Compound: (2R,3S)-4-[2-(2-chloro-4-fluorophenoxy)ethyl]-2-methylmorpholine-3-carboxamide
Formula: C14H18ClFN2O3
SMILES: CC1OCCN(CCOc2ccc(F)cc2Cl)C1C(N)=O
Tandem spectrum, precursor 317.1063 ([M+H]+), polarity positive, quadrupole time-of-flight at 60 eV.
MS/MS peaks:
- tall (30-100%): 68.051,69.058,82.066,84.045,98.061,99.068,109.045,112.077
- medium (5-30%): 83.030,84.082,96.081,98.097,108.985,116.991,125.016,126.092,128.991,138.048,143.006,144.986
